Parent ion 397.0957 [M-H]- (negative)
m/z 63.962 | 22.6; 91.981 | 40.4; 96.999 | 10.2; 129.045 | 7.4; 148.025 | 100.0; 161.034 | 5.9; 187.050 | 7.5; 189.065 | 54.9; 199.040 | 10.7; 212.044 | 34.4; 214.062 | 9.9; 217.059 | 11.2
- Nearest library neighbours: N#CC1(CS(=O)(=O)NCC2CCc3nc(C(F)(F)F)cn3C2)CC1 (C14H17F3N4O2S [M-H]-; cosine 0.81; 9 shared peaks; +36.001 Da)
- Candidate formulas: C17H17F3N4O2S (+1.4 ppm), C20H16F2N4OS (+4.2 ppm), C15H23FO9S (-4.3 ppm), C17H23N2O5PS (-8.9 ppm); 197 CHNOPSFCl formulas within 10 ppm
- Best-fit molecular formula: C17H17F3N4O2S
- Determine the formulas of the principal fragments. 189.065 C8H8F3N2-, 91.981 CH2NO2S-, 63.962 O2S-
- Neutral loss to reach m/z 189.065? C9H8N2O2S
- Enter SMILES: N#Cc1cccc(CS(=O)(=O)NCC2CCc3nc(C(F)(F)F)cn3C2)c1
- Molecule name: 1-(3-cyanophenyl)-N-{[2-(trifluoromethyl)-5H,6H,7H,8H-imidazo[1,2-a]pyridin-6-yl]methyl}methanesulfonamide
- MS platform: Bruker timsTOF Pro 2
- CE: 60 eV
- Collision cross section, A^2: 195.5
